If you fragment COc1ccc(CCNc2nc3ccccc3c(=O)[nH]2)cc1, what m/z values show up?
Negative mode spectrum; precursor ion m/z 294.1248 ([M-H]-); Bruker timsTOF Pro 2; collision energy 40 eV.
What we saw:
160.051 999 C8H6N3O-
117.046 223 C7H5N2-
142.041 81 C8H4N3-
161.047 23
115.027 22 C7H3N2-
Collision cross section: 193.8
